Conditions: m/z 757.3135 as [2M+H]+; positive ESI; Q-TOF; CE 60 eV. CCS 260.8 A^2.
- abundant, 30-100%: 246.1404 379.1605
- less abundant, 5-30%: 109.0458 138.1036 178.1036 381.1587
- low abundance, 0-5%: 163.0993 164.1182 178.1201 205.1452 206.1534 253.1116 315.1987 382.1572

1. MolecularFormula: C18H23FN4O2S
2. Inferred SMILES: O=S(=O)(Cc1ccccc1F)N1CCCC1c1nnc2n1CCCCC2
